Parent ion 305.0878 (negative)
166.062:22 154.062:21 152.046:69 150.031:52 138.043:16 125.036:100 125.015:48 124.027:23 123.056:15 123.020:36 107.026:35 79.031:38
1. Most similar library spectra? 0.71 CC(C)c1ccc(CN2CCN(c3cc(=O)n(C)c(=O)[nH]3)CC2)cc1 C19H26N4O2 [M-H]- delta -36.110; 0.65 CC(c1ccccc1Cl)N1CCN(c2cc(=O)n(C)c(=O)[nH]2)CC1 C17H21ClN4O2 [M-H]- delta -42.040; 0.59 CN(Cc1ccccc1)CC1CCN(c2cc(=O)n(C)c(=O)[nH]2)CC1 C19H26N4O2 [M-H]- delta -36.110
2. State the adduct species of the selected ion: [M-H]-
3. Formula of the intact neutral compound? C11H13F3N4O3
4. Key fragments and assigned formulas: 166.062 C7H8N3O2-; 152.046 C6H6N3O2-; 150.031 C6H4N3O2-; 125.036 C5H5N2O2-; 124.027 C5H4N2O2-; 123.020 C5H3N2O2-; 107.026 C5H3N2O-; 79.031 C4H3N2-
5. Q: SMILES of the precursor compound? N1(c2cc(=O)n(C)c(=O)[nH]2)CCN(CC(F)(F)F)C(=O)C1
6. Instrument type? Bruker timsTOF Pro 2
7. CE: 60 eV
8. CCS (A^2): 165.6
